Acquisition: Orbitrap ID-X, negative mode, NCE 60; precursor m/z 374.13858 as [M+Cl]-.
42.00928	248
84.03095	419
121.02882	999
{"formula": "C18H21N5O2", "fragments": "84.03095 CH2N5-", "smiles": "c1cc(C)ccc1COc1c(CNc2nn[nH]n2)cccc1OCC", "name": "N-{3-ethoxy-2-[(4-methylbenzyl)oxy]benzyl}-2H-tetrazol-5-amine"}
